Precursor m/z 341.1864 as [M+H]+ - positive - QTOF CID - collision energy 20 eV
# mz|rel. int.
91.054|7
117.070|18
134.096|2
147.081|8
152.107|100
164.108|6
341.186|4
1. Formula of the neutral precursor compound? C20H24N2O3
2. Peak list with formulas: 164.108 C10H14NO+; 152.107 C9H14NO+; 147.081 C10H11O+; 117.070 C9H9+; 91.054 C7H7+
3. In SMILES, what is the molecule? CC(NC(=O)NC(CO)Cc1ccccc1)C1COc2ccccc21
